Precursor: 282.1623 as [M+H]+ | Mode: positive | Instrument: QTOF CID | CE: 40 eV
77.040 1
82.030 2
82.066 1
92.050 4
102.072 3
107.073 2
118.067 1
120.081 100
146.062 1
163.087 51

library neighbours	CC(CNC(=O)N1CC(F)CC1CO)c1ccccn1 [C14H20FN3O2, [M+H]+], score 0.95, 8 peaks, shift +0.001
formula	C14H20FN3O2
groups	alcohol; urea; pyridine; pyrrolidine
smiles	Cc1ccc(CCNC(=O)N2CC(F)CC2CO)nc1
